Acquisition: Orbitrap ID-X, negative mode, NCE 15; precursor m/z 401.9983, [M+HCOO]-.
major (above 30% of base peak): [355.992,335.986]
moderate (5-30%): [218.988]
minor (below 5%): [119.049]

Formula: C12H14Cl2FNO4S
Fragments: 355.992 C12H13Cl2FNO4S-
Class: Benzene and substituted derivatives / Benzenesulfonyl compounds
Groups: amide; sulfone; alcohol; benzene ring
Smiles: CS(=O)(=O)c1ccc(C(O)C(CF)NC(=O)C(Cl)Cl)cc1
Name: Florfenicol
